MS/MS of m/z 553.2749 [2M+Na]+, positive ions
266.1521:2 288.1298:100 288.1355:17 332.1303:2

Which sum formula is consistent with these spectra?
C13H19N3O3
Instrument:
Bruker timsTOF Pro 2
Energy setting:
20 eV
Collision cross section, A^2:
228.6
